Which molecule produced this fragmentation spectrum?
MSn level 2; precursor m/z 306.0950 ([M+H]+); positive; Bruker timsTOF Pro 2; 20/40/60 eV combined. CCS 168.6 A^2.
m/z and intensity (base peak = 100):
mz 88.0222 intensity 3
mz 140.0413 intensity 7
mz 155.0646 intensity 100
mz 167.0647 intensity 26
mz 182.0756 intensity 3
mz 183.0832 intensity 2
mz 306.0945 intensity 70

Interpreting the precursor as [M+H]+ gives M = 306.0950 - 1.0073, i.e. 305.0877 Da.
Formula: C11H19N3O3S2, +3.1 ppm, RDBE 4 (one of 47 candidates at 10 ppm).
Here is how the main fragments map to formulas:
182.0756 C8H12N3S+, loss of C3H8O3S
167.0647 C8H11N2S+, loss of C3H9NO3S
155.0646 C7H11N2S+, loss of C4H9NO3S
140.0413 C6H8N2S+, loss of C5H12NO3S
All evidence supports C11H19N3O3S2 with the connectivity S(=O)(=O)(CCOC)N1CCc2nc(N(C)C)sc2C1.
Remember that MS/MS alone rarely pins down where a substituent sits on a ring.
